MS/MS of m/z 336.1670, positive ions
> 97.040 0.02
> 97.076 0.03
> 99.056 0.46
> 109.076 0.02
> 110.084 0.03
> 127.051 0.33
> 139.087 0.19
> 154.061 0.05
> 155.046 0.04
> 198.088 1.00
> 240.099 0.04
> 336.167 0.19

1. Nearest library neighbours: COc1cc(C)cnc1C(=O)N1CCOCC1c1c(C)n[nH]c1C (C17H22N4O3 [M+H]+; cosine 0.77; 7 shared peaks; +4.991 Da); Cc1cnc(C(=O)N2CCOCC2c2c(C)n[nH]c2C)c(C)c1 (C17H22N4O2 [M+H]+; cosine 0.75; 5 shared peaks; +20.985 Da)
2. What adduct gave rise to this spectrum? [M+H]+
3. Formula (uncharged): C15H21N5O4
4. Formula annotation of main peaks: 198.088 C8H12N3O3+, 154.061 C6H8N3O2+, 139.087 C7H11N2O+, 127.051 C5H7N2O2+, 99.056 C4H7N2O+
5. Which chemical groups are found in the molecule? amide, imide, urea, morpholine, pyrazole
6. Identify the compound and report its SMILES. Cc1n[nH]c(C)c1C1COCCN1C(=O)CN1C(=O)CN(C)C1=O
7. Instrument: Bruker timsTOF Pro 2
8. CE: stepped 20/40/60 eV
9. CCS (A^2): 170.0
